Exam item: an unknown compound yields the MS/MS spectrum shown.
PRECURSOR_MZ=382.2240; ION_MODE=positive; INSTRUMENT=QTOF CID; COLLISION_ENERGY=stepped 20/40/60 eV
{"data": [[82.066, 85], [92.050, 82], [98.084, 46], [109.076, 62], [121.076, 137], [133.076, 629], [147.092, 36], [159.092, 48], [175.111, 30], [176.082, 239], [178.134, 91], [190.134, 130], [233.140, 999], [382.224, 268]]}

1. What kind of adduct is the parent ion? [M+H]+
2. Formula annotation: C21H27N5O2
3. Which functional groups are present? alcohol; tertiary amine; aniline nitrogen; urea; benzene ring; pyridine; piperazine
4. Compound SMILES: CN1CCN(c2ncccc2CNC(=O)NC2c3ccccc3CC2O)CC1
5. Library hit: 3-[(1S,2R)-2-hydroxy-2,3-dihydro-1H-inden-1-yl]-1-{[2-(4-methylpiperazin-1-yl)pyridin-3-yl]methyl}urea
